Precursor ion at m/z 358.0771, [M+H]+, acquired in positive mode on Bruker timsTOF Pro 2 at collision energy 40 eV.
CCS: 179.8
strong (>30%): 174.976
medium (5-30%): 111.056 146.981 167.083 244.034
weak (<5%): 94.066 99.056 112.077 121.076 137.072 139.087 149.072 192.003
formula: C15H14ClF2N3O3
groups: amide; benzene ring; pyrazole; aryl fluoride; aryl chloride
smiles: C1OCC(Oc2cnn(C)c2)C1NC(=O)c1cc(F)c(Cl)cc1F
